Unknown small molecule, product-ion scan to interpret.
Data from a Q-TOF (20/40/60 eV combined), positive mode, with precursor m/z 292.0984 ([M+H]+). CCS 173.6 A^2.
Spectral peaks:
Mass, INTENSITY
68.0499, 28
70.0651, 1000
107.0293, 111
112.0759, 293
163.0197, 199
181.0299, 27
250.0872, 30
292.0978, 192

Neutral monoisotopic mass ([M+H]+): 292.0984 - 1.0073 = 291.0911 Da
The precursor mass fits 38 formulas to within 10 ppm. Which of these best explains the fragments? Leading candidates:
C8H14FN7O2S -0.9 ppm, 100%
C15H14FNO4 +1.5 ppm, 100%
C11H13N7OS +3.1 ppm, 93%
C18H13NO3 +5.4 ppm, 93%
C8H11F2N7O3 +6.8 ppm, 100%
C15H14FNO4 and C8H11F2N7O3 tie on the fragments. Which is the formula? C15H14FNO4 (+1.5 ppm, RDBE 9).
Explaining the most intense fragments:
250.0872 C13H13FNO3+, loss of ketene (C2H2O)
163.0197 C9H4FO2+, loss of C6H11NO2
112.0759 C6H10NO+, loss of C9H5FO3
107.0293 C7H4F+, loss of C8H11NO4
70.0651 C4H8N+, loss of C11H7FO4; pyrrolinium (proline/pyrrolidine immonium)
Suggested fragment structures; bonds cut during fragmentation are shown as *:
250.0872 *N1CCC(OC(=O)c2cc3cc(F)ccc3o2)C1
163.0197 *C(=O)c1cc2cc(F)ccc2o1
112.0759 *C1CCN(C(C)=O)C1
70.0651 *C1CCN(*)C1
Result: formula C15H14FNO4, SMILES CC(=O)N1CCC(OC(=O)c2cc3cc(F)ccc3o2)C1
Can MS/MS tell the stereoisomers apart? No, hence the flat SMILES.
